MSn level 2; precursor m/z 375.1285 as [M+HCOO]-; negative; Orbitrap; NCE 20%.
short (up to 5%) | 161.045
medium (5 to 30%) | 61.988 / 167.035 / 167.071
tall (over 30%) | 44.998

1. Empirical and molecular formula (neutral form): C15H22O8
2. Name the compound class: Organic oxygen compounds > Organooxygen compounds > Carbohydrates and carbohydrate conjugates
3. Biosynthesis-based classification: Shikimates and Phenylpropanoids; Phenylethanoids (C6-C2); Phenylethanoids
4. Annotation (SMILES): COc1cc(CCO)ccc1OC1OC(CO)C(O)C(O)C1O
5. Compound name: Homovanillyl alcohol 4-O-glucoside
6. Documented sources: Saussurea medusa
